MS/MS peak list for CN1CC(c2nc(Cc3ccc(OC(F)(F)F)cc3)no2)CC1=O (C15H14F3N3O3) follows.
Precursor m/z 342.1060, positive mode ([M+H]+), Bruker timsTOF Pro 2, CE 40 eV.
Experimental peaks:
68.9952  0.02 "CF3+"; 70.0654  0.04 "C4H8N+"; 98.0603  0.24 "C5H8NO+"; 109.0453  0.11; 175.0371  1.00 "C8H6F3O+"; 190.0476  0.02; 217.0584  0.10 "C9H8F3N2O+"
CCS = 175.2
